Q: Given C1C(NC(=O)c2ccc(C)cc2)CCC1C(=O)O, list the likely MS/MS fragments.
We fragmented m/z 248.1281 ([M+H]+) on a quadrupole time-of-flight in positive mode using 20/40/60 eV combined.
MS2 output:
SMALL [below 5%] at m/z 248.1297 [C14H18NO3+].
MEDIUM [5-30%] at m/z 112.0765 [C6H10NO+].
LARGE [above 30% of base peak] at m/z 91.0549 [C7H7+], 119.0500 [C8H7O+].
